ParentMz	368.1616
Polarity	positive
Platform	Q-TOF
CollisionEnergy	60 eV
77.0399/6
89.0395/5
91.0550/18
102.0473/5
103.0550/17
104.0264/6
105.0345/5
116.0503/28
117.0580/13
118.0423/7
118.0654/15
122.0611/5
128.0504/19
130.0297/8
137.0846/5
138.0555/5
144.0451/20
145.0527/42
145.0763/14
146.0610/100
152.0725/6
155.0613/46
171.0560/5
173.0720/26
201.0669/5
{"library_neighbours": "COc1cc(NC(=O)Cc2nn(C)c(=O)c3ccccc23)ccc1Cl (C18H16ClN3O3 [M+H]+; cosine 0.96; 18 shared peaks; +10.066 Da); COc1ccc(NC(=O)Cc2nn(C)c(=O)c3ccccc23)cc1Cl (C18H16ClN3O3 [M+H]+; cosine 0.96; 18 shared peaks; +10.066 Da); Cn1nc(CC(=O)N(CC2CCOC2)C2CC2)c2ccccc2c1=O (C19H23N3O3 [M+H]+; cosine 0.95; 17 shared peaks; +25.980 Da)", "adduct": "[M+H]+", "formula": "C20H21N3O4", "fragments": "173.0720 C10H9N2O+; 155.0613 C10H7N2+; 146.0610 C9H8NO+; 145.0527 C9H7NO+; 144.0451 C9H6NO+; 128.0504 C9H6N+; 116.0503 C8H6N+; 91.0550 C7H7+", "smiles": "COc1cc(C)c(NC(=O)Cc2nn(C)c(=O)c3ccccc23)cc1OC"}
